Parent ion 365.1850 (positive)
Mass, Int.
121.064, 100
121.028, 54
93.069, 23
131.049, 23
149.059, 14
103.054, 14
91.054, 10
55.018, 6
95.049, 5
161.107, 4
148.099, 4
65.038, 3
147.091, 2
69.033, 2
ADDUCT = [M+H]+
NEUTRAL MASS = 364.1787
CANDIDATE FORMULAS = C14H28N4O5S (-0.9 ppm), C17H33ClN2S2 (+1.0 ppm), C22H24N2O3 (-2.7 ppm); 29 CHNOPSFCl formulas within 5 ppm
FORMULA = C22H24N2O3
PRECURSOR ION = C22H25N2O3+
FRAGMENTS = 149.059 C9H9O2+, 131.049 C9H7O+, 121.064 C8H9O+, 121.028 C7H5O2+, 93.069 C7H9+
SMILES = c1cc2c(cc1NC(=O)c1ccccc1OCC)CCCN2C(=O)C1CC1
INSTRUMENT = Orbitrap ID-X
COLLISION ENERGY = NCE 60
